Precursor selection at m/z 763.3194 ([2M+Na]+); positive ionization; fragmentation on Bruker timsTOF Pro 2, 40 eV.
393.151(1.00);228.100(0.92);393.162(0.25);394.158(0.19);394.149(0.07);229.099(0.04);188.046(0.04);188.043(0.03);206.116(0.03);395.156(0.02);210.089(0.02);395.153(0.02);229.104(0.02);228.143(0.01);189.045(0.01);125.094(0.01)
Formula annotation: C19H22N4O4
Assign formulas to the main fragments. 228.100 C12H15NNaO2+; 188.043 C7H7N3NaO2+
Report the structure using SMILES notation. COCc1cc(NC(=O)N2CCC(c3ccccc3C(=O)O)CC2)ncn1
